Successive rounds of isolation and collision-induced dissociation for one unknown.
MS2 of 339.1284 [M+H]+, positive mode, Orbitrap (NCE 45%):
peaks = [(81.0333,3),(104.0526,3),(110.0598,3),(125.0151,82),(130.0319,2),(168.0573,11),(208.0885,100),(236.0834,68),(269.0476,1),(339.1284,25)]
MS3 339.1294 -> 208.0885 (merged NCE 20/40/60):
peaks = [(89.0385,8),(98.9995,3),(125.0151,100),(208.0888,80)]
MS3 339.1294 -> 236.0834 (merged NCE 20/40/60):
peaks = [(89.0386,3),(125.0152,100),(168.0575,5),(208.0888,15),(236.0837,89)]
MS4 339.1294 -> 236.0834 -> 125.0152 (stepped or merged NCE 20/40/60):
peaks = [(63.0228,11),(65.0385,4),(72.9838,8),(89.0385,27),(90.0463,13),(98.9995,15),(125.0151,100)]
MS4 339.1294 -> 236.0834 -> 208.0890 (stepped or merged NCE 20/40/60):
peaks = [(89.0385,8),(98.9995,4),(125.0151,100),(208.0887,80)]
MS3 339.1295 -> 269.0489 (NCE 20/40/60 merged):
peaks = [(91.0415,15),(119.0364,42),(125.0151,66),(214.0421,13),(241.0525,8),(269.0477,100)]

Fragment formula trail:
C17H24ClN2OS+ -(C5H9NOS)-> C12H15ClN+
C17H24ClN2OS+ -(C4H9NS)-> C13H15ClNO+ -(C6H9NO)-> C7H6Cl+
C17H24ClN2OS+ -(C4H9NS)-> C13H15ClNO+ -(CO)-> C12H15ClN+
FORMULA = C17H23ClN2OS
NAME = 4-{1-[(2-chlorophenyl)methyl]piperidine-3-carbonyl}thiomorpholine
SMILES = O=C(C1CCCN(Cc2ccccc2Cl)C1)N1CCSCC1
